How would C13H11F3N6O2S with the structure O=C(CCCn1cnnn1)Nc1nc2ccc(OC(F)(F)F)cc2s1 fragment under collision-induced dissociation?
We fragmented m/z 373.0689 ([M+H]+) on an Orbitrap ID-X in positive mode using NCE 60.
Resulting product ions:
{(56.0495 18); (69.0334 23); (111.0553 8); (135.0427 10); (150.0247 6); (166.0196 12); (192.9930 9); (208.0039 15); (232.9992 19); (233.9831 30); (235.0148 68); (260.9938 100)}
